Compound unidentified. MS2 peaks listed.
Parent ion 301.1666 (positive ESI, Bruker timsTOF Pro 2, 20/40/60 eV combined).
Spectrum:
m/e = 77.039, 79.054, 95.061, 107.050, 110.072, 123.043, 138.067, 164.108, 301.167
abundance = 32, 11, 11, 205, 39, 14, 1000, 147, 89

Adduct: [M+H]+
Formula: C16H20N4O2
Smiles: Cc1cc(NC(=O)N(Cc2cccc(O)c2)C2CC2)n(C)n1
